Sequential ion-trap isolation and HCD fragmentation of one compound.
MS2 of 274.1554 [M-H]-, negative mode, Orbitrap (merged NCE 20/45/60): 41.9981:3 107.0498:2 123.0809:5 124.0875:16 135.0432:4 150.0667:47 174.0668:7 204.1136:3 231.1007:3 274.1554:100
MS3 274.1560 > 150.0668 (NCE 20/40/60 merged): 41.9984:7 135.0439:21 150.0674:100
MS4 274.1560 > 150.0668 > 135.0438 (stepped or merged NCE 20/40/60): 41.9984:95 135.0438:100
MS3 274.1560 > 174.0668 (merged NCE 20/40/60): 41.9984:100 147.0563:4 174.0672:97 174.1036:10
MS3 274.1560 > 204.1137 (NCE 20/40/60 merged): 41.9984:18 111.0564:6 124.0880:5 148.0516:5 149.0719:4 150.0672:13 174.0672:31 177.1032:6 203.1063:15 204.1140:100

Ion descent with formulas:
C15H20N3O2- -(C8H12O)-> C7H8N3O- -(CH3)-> C6H5N3O-
C15H20N3O2- -(C6H12O)-> C9H8N3O-
C15H20N3O2- -(C4H6O)-> C11H14N3O-
Formula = C15H21N3O2
Name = N-(3-ethyl-4-methyl-1H-pyrazol-5-yl)-2-methyl-5-(propan-2-yl)furan-3-carboxamide
Smiles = CCc1[nH]nc(NC(=O)c2cc(C(C)C)oc2C)c1C
